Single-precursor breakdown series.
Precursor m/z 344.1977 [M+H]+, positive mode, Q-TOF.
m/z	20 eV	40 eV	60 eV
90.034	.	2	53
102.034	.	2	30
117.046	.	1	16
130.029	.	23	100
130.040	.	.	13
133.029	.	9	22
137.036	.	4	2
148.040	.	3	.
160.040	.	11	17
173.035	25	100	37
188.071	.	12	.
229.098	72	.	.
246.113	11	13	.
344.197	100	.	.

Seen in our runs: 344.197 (C19H26N3O3+) tops the low-energy scan, 130.029 (C8H4NO+) tops the high-energy scan.
Molecular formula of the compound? C19H25N3O3
Resolved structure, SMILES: CC1CN(C(=O)c2ccccc2-c2nc(C(C)(C)C)no2)CC(C)O1
Known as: 4-[2-(3-tert-butyl-1,2,4-oxadiazol-5-yl)benzoyl]-2,6-dimethylmorpholine
